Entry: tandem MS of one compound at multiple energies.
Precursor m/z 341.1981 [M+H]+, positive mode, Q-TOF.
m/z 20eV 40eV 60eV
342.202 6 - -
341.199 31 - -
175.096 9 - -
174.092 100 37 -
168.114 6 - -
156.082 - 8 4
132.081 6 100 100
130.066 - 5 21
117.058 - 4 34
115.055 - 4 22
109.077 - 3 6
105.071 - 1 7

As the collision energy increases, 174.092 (C11H12NO+) gives way to 132.081 (C9H10N+) as the dominant ion.
What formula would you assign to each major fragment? 174.092 C11H12NO+, 132.081 C9H10N+, 130.066 C9H8N+, 117.058 C8H7N+, 115.055 C9H7+. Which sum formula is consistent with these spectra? C19H24N4O2. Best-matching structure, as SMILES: CC(=O)N1CCC(NC(=O)CCc2cn(C)nc2C)c2ccccc21.
